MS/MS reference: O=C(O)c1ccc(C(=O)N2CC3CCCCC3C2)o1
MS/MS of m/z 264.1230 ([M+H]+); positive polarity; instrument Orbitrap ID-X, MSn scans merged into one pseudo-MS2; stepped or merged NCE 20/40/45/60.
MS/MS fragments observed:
+++ (30-100%):
95.0127 [C5H3O2+],139.0025 [C6H3O4+],264.1227 [C14H18NO4+]
++ (5-30%):
67.0178 [C4H3O+],67.0541 [C5H7+],109.1011 [C8H13+],156.0290 [C6H6NO4+]
+ (0-5%):
53.0022 [C3HO+],55.0178 [C3H3O+],55.0541 [C4H7+],81.0697 [C6H9+],168.0292 [C7H6NO4+]
